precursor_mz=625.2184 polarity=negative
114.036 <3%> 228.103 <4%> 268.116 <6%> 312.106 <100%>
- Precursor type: [2M-H]-
- What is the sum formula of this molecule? C15H17F2NO4
- Functional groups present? carboxylic acid; amide; methoxy; benzene ring
- Please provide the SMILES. c1c(C(=O)O)ccc(CCNC(=O)C2(C)CC2(F)F)c1OC
- Instrument: Bruker timsTOF Pro 2
- Collision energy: 40 eV
- Collision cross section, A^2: 234.8
